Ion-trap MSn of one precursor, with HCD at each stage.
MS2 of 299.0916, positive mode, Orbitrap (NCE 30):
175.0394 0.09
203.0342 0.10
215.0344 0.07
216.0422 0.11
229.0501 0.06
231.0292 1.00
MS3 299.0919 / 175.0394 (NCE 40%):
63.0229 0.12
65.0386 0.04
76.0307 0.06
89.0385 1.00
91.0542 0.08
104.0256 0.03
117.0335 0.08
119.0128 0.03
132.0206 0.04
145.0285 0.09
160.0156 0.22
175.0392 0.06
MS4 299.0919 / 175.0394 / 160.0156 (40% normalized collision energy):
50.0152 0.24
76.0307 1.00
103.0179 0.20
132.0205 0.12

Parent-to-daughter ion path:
C17H15O5+, minus C7H8O2 gives C10H7O3+, minus CH3 gives C9H4O3+
1. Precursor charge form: [M+H-H2O]+
2. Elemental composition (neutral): C17H16O6
3. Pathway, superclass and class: Shikimates and Phenylpropanoids; Coumarins; Furocoumarins
4. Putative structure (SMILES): C=C(C)C(O)COc1c2ccoc2c(OC)c2oc(=O)ccc12
5. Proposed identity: Apaensin
6. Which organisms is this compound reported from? Angelica dahurica
